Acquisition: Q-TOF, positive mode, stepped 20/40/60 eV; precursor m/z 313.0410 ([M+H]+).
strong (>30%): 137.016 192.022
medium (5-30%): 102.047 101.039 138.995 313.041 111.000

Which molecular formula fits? C13H13ClN2O3S. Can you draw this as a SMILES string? O=S1(=O)CCCN1Cc1ncc(-c2ccc(Cl)cc2)o1.
